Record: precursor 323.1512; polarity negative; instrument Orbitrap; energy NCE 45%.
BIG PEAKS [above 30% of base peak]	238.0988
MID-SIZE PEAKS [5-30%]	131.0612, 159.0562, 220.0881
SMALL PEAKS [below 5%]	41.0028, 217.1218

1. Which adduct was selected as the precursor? [M-H]-
2. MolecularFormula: C18H20N4O2
3. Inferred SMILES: C(=O)(CC(C)N)Nc1ccc2c(c1)CCN2C(=O)c1cccnc1
